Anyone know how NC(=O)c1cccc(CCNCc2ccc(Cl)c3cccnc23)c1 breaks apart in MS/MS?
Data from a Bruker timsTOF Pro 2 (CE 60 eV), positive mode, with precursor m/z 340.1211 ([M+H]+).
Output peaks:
strong (>30%): 141.058 [C10H7N+] 176.027 [C10H7ClN+]
medium (5-30%): 114.046 [C9H6+] 140.050 [C10H6N+]
weak (<5%): 150.011
